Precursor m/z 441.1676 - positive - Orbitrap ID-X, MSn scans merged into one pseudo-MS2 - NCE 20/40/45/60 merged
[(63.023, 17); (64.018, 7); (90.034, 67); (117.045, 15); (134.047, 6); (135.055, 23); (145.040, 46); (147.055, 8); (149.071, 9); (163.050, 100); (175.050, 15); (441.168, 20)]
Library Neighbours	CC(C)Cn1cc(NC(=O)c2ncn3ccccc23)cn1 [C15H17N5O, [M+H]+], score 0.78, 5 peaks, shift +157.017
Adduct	[M+H]+
Formula	C24H20N6O3
Fragments	163.050 C8H7N2O2+, 145.040 C8H5N2O+, 135.055 C7H7N2O+
Smiles	COc1ccn2c(C(=O)Nc3ccc(NC(=O)c4cc5ccccn5n4)cc3C)cnc2c1
